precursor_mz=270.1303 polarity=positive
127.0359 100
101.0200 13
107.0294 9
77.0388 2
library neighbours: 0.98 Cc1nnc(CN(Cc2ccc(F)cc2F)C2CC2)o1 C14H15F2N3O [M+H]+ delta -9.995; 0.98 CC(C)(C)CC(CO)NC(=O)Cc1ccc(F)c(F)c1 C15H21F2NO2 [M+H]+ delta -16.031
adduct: [M+H]+
candidate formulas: C9H23N3O2S2 (-0.5 ppm), C14H17F2NO2 (+1.1 ppm), C8H19N3O7 (+2.7 ppm), C9H18ClF2N5 (+4.3 ppm), C7H20N5O4P (-8.4 ppm); 17 CHNOPSFCl formulas within 10 ppm
formula: C14H17F2NO2
fragments: 127.0359 C7H5F2+, 107.0294 C7H4F+
name: N-[1-(2,5-difluorophenyl)propyl]oxolane-3-carboxamide
smiles: c1cc(F)c(C(CC)NC(=O)C2CCOC2)cc1F
instrument: Bruker timsTOF Pro 2
collision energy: 60 eV
ccs: 159.5
